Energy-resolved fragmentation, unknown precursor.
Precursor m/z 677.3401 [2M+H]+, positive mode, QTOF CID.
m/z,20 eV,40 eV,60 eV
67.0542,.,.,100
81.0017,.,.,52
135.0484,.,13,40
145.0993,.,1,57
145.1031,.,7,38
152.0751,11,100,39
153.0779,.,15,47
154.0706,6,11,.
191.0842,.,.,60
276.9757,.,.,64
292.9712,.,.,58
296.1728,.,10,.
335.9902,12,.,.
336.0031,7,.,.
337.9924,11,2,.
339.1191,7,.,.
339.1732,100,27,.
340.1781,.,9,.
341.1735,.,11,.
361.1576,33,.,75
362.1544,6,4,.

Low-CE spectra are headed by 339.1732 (C17H27N2O3S+); high-CE spectra are headed by 67.0542 (C5H7+).
Determine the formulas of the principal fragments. 339.1732 C17H27N2O3S+; 191.0842 C7H15N2O2S+; 152.0751 C5H14NO2S+; 145.0993 C11H13+; 135.0484 C5H11O2S+; 81.0017 CH5O2S+; 67.0542 C5H7+
Molecular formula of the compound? C17H26N2O3S
Deduced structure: N(C(=O)NC(C)CCS(C)(=O)=O)C(c1ccccc1)C1CCC1
